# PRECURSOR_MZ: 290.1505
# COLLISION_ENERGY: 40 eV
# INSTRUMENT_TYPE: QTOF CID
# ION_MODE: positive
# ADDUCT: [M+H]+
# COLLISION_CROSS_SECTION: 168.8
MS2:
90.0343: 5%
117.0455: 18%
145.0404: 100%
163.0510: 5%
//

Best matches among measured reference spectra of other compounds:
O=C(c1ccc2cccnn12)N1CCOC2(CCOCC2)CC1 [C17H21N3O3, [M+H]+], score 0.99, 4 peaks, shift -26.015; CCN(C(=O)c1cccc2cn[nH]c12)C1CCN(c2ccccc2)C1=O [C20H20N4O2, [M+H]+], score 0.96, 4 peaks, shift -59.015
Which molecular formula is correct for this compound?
C15H19N3O3
Report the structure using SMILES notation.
CC(C)(C)CN(CC(=O)O)C(=O)c1cn2ccccc2n1
